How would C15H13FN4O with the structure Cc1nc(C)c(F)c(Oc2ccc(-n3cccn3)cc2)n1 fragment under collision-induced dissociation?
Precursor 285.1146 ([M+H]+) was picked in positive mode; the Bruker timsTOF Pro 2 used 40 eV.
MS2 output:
89.039 / 56
115.055 / 34
116.050 / 342
117.047 / 107
142.053 / 107
143.061 / 540
184.088 / 999
285.116 / 70
Collision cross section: 169.8
